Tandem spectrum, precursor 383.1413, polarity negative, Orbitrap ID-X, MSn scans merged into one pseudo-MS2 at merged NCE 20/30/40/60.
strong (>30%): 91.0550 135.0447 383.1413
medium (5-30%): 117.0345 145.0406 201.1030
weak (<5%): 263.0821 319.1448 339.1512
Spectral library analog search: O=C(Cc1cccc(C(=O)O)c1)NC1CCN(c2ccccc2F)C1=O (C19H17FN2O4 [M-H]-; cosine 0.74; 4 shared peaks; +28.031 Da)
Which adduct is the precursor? [M-H]-
Computed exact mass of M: 384.1485
Determine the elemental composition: C21H21FN2O4
What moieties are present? carboxylic acid, amide, benzene ring, piperidine, aryl fluoride
SMILES: C1(NC(=O)Cc2cccc(C(=O)O)c2)CCN(C(=O)c2ccccc2F)CC1
